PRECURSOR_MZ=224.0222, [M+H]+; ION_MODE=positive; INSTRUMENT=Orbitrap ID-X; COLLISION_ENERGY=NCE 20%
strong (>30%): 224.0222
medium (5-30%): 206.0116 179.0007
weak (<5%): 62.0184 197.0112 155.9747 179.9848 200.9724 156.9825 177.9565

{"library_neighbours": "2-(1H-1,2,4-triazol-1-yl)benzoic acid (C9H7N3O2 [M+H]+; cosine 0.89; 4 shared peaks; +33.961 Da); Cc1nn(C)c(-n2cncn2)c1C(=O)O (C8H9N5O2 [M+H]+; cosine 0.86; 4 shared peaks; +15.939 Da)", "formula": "C9H6ClN3O2", "fragments": "206.0116 C9H5ClN3O+", "neutral_losses": "H2O (water) to 206.0116", "rdbe": "8", "name": "5-CHLORO-2-(1H-1,2,4-TRIAZOL-1-YL)BENZOIC ACID", "smiles": "C(=O)(O)c1cc(Cl)ccc1-n1cncn1"}
